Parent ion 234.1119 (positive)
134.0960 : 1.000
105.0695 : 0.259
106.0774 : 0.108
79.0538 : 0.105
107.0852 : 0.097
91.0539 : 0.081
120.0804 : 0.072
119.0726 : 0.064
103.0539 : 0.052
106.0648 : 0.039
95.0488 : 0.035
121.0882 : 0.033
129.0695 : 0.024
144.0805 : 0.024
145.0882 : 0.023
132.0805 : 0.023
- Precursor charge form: [M+H]+
- Candidate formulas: C8H16ClN5O (+1.2 ppm), C11H17F2NS (-1.5 ppm), C13H15NO3 (-2.4 ppm), C8H15F4NO2 (+3.1 ppm), C6H12FN7O2 (+4.2 ppm); 6 CHNOPSFCl formulas within 5 ppm
- What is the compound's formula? C13H15NO3
- Identify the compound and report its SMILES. Cc1ccc(N2CC(C(=O)O)CC2=O)cc1C
- MS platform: Orbitrap ID-X
- CE: NCE 60
